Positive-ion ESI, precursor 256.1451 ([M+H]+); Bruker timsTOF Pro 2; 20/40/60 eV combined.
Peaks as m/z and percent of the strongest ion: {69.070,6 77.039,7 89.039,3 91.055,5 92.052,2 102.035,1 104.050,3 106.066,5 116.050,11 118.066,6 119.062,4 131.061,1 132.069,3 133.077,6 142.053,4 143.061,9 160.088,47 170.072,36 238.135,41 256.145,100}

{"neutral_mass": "255.1372", "precursor_ion": "C15H18N3O+", "fragments": "238.135 C15H16N3+, 170.072 C10H8N3+, 160.088 C9H10N3+, 143.061 C9H7N2+, 77.039 C6H5+", "neutral_losses": "H2O (water) to 238.135", "diagnostic_ions": "77.039 = phenyl", "formula": "C15H17N3O", "rdbe": "9", "groups": "amide; benzene ring; pyrazole", "smiles": "O=C(Nc1ccn(-c2ccccc2)n1)C1CCCC1"}
